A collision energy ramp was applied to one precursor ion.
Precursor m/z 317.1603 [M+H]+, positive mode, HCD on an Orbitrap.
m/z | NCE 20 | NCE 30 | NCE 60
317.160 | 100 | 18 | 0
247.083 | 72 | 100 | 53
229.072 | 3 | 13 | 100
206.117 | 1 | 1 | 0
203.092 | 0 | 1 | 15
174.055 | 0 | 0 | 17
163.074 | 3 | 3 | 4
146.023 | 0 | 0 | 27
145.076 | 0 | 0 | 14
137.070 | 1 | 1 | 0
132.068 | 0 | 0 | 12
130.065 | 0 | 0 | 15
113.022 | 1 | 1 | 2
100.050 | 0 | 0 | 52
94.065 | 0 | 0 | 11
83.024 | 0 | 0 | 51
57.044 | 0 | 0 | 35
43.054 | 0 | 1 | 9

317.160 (C16H21N4O3+) dominates at low energy and 229.072 (C11H9N4O2+) at high energy.
Propose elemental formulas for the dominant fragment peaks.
247.083 C11H11N4O3+; 229.072 C11H9N4O2+; 203.092 C10H11N4O+; 174.055 C10H8NO2+; 146.023 C8H4NO2+; 130.065 C9H8N+; 94.065 C6H8N+
What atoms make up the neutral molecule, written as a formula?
C16H20N4O3
Output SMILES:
CCCCCOC(=O)c1ccc(Nc2nc(=O)[nH]nc2C)cc1
